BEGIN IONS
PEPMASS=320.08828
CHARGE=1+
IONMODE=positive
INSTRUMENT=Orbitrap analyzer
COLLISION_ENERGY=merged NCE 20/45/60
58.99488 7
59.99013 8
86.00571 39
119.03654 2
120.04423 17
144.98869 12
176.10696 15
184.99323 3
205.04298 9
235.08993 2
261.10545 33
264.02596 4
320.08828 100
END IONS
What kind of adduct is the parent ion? [M+H-H2O]+. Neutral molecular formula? C15H19N3O2S2. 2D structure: CCCCOc1cccc(C(=O)NC(=S)NC2=NCCS2)c1. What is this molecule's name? N-(3-butoxybenzoyl)-N'-(4,5-dihydro-1,3-thiazol-2-yl)thiourea.
